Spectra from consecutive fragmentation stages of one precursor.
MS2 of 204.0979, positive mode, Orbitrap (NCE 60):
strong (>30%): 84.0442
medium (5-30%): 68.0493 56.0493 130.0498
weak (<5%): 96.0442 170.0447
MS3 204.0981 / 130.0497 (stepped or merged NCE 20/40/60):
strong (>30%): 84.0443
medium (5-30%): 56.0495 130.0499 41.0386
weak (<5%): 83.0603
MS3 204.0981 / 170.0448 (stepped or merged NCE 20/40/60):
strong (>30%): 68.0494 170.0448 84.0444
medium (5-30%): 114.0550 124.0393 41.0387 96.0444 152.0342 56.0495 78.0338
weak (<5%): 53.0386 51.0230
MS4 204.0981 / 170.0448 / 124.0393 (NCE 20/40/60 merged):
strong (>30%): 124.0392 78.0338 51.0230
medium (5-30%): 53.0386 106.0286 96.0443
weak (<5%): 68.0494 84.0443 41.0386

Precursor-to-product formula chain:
C7H14N3O4+, minus C2H6N2O gives C5H8NO3+
C7H14N3O4+, minus H6N2 gives C7H8NO4+, minus CH2O2 gives C6H6NO2+
{"adduct": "[M+H]+", "formula": "C7H13N3O4", "smiles": "C(CC(NC(=O)CN)C(=O)O)C(N)=O", "name": "Glycyl-l-glutamine"}
